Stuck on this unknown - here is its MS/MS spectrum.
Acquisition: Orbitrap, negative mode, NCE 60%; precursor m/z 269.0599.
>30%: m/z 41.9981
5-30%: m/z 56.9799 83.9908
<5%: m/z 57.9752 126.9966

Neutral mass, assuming [M-H]-: 269.0599 + 1.0073 = 270.0672 Da.
17 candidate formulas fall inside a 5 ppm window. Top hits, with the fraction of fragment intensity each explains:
C9H16F2N2OS2 -0.1 ppm, 100%
C11H14N2O4S -0.9 ppm, 100%
C6H15ClN6O2S +2.2 ppm, 100%
C8H12F2N2O6 +3.1 ppm, 93%
Rather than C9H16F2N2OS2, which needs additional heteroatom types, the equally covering C11H14N2O4S is selected (-0.9 ppm, RDBE 6).
Taking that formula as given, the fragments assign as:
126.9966 C4H3N2OS-, loss of C7H10O3
83.9908 C3H2NS-, loss of C8H11NO4
41.9981 CNO-, loss of C10H13NO3S; cyanate
Cleaved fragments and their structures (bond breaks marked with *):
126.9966 *NC(=O)c1cscn1
83.9908 *c1cscn1
Output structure O=C(NCC1(C(=O)O)CCOCC1)c1cscn1, formula C11H14N2O4S.
